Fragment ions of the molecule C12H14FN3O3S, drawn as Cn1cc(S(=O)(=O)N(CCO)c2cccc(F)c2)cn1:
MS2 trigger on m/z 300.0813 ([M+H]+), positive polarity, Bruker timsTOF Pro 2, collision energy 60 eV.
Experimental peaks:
strong (>30%): 124.056
medium (5-30%): 95.029 96.037 97.045 82.053 81.045 109.045 77.039
weak (<5%): 75.023 104.050 136.056 138.072
